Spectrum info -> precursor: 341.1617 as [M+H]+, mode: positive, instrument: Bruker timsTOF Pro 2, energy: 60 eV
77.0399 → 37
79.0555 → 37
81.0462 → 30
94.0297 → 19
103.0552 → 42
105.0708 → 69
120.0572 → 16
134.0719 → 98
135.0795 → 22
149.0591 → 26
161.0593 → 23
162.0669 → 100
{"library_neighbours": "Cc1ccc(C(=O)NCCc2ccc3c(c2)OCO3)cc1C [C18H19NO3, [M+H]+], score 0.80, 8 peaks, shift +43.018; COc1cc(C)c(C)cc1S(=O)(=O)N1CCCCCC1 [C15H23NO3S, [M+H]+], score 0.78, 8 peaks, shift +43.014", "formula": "C18H20N4O3", "fragments": "162.0669 C8H8N3O+; 134.0719 C7H8N3+; 105.0708 C8H9+", "rdbe": "11", "smiles": "CCc1ccccc1OCC(=O)NCCc1nnc(-c2ccco2)[nH]1", "name": "2-(2-ethylphenoxy)-N-{2-[5-(furan-2-yl)-4H-1,2,4-triazol-3-yl]ethyl}acetamide"}
